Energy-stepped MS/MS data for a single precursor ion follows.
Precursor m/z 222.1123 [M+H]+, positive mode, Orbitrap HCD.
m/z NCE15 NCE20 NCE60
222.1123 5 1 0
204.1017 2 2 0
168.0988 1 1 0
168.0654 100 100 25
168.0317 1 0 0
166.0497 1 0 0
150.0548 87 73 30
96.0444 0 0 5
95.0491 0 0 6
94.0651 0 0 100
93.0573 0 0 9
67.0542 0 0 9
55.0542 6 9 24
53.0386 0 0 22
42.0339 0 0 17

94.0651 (C6H8N+) becomes the base peak at high energy, while 168.0654 (C8H10NO3+) holds that role at low energy.
1. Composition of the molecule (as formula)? C12H15NO3
2. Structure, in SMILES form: c1(OC2CCC2)nc(C)cc(C)c1C(=O)O
